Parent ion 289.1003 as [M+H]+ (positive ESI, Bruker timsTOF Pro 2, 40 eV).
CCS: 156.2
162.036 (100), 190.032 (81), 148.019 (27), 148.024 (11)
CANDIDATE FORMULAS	C15H16N2O2S (-0.8 ppm), C9H15F3N2O5 (-1.0 ppm), C11H16N2O7 (-9.5 ppm); 45 CHNOPSFCl formulas within 10 ppm
FORMULA	C15H16N2O2S
FRAGMENTS	190.032 C10H8NOS+; 162.036 C9H8NS+
RDBE	9
SMILES	CN(C(=O)C12CCC(=O)N1c1ccccc1S2)C1CC1
